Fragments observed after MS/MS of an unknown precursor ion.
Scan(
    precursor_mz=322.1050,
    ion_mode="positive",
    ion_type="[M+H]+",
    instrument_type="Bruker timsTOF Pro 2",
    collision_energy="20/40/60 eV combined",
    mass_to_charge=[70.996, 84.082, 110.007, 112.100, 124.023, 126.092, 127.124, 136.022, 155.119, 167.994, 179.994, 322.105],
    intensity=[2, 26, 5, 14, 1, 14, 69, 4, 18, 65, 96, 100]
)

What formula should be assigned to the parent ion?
C15H20N3OS2+
What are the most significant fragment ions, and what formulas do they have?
179.994 C8H6NS2+; 167.994 C7H6NS2+; 127.124 C7H15N2+
Loss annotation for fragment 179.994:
C7H14N2O
Determine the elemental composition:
C15H19N3OS2
Molecular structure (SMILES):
CN1CCN(Cc2cnc(-c3cccs3)s2)C(C)(C)C1=O
